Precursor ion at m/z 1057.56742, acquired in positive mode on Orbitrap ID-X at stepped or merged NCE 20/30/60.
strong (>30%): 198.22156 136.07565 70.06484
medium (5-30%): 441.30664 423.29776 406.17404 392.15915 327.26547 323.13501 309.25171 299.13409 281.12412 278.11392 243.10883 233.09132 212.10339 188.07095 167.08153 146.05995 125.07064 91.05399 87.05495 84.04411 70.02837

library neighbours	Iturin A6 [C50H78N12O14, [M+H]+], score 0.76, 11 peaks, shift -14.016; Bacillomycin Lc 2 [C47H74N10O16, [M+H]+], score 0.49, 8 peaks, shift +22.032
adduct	[M+H]+
neutral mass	1056.5604
formula	C49H76N12O14
class	Organic acids and derivatives > Carboxylic acids and derivatives > Amino acids, peptides, and analogues
name	Iturin A4
smiles	O=C1C(CCC(N)=O)NC(=O)C(CC(N)=O)NC(=O)C(Cc2ccc(O)cc2)NC(=O)C(CC(N)=O)NC(=O)CC(CCCCCCCCCC(C)C)NC(=O)C(CO)NC(=O)C(CC(N)=O)NC(=O)C2CCCN12
main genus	Bacillus
